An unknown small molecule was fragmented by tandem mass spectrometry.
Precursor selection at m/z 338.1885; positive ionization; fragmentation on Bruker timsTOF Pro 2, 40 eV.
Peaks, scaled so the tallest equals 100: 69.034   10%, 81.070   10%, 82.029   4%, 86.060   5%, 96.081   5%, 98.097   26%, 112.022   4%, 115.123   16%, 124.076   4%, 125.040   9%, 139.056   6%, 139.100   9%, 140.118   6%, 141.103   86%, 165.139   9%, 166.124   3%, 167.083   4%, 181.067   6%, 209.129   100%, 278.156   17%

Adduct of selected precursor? [M+H]+
What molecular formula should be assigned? C17H24FN3O3
Which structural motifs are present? amide; urea; benzene ring; piperidine; aryl fluoride
Putative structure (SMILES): NC(=O)NCC1CCCCN1C(=O)CCCOc1ccccc1F
